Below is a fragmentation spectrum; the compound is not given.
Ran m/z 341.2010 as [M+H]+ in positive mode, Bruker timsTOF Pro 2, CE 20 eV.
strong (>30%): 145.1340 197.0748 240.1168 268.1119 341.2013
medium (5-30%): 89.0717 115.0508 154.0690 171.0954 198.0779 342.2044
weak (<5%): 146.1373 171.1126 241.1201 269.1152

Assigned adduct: [M+H]+. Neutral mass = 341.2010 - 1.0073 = 340.1937 Da.
Neutral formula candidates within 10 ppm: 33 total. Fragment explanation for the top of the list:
C16H28N4O2S +1.3 ppm, 93%
C14H30FN2O4P +2.9 ppm, 91%
C13H26F2N4O4 +4.4 ppm, 84%
Equal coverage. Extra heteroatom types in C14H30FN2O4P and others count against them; C16H28N4O2S stands (+1.3 ppm, RDBE 5).
What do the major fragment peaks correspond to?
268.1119 C12H18N3O2S+, loss of C4H11N
240.1168 C11H18N3OS+, loss of C5H11NO
197.0748 C9H13N2OS+, loss of C7H16N2O
171.1126 C8H15N2O2+, loss of C8H14N2S
171.0954 C8H15N2S+, loss of C8H14N2O2
154.0690 C8H12NS+, loss of C8H17N3O2
145.1340 C7H17N2O+, loss of C9H12N2OS
115.0508 C4H7N2O2+, loss of C12H22N2S
89.0717 C3H9N2O+, loss of C13H20N2OS
Annotation: CC(NC(=O)NCc1csc(C(C)(C)C)n1)C(=O)NC(C)(C)C, C16H28N4O2S
Stereochemical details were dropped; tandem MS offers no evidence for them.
